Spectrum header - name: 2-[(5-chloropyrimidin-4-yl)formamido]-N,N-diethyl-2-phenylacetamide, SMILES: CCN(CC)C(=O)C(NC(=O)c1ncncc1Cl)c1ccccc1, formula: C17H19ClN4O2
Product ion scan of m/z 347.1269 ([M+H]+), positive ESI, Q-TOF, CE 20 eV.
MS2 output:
74.0967 61 (C4H12N+)
162.1282 23 (C11H16N+)
190.1236 2 (C12H16NO+)
246.0438 100 (C12H9ClN3O+)
CCS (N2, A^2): 180.4
